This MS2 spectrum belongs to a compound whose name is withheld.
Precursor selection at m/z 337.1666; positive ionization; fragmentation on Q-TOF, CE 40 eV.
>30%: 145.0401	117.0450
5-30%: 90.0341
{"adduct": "[M+H]+", "formula": "C19H20N4O2", "groups": "amide, tertiary amine, benzene ring, pyrimidine", "smiles": "CN(C)CC1CN(C(=O)c2cc3cccn3cn2)c2ccccc2O1", "name": "dimethyl[(4-{pyrrolo[1,2-c]pyrimidine-3-carbonyl}-3,4-dihydro-2H-1,4-benzoxazin-2-yl)methyl]amine"}
